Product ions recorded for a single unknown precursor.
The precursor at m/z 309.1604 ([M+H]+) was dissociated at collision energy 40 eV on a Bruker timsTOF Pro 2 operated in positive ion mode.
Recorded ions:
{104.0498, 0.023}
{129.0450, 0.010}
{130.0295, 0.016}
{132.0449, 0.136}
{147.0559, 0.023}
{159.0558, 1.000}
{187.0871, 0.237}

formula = C19H20N2O2
smiles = Cc1ccc(C)c(OCCCn2ncc3ccccc3c2=O)c1
